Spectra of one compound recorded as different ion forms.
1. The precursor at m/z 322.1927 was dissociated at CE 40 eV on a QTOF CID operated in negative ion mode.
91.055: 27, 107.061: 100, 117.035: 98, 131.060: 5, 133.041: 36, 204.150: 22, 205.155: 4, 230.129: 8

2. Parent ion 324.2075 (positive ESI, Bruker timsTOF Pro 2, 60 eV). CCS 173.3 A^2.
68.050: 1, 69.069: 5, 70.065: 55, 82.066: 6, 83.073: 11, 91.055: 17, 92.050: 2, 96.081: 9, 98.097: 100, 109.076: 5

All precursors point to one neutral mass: 323.2000 from 322.1927 as [M-H]-, 323.2002 from 324.2075 as [M+H]+.
Question: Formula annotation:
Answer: C20H25N3O
Question: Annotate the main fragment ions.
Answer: from the [M-H]- precursor, 204.150 C12H18N3-, 133.041 C7H5N2O-, 117.035 C8H5O-, 107.061 C6H7N2-, 91.055 C7H7-
Question: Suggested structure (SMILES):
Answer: CN1CCC(Nc2ccccc2NC(=O)Cc2ccccc2)CC1
